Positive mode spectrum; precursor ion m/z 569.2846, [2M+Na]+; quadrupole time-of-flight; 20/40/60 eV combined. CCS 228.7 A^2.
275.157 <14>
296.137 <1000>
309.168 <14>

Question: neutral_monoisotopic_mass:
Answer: 273.1477
Question: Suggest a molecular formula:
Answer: C15H19N3O2
